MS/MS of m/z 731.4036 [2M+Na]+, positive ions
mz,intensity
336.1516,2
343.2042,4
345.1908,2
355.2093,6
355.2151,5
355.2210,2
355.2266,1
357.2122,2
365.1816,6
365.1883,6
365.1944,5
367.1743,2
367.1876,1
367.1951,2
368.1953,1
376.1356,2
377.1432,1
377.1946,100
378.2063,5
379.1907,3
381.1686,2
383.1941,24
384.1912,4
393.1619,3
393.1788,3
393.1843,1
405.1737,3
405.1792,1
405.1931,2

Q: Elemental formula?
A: C20H26N4O2
Q: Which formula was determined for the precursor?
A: C40H52N8NaO4+
Q: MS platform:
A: Bruker timsTOF Pro 2
Q: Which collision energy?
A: 20 eV
Q: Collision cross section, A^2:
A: 265.0
